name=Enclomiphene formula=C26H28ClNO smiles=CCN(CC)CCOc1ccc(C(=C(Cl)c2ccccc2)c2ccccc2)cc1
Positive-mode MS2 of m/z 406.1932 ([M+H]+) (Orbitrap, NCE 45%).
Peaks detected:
    44.049:0.12 <C2H6N+>
    58.065:0.33 <C3H8N+>
    72.081:0.32 <C4H10N+>
    86.096:0.05 <C5H12N+>
    100.112:1.00 <C6H14N+>
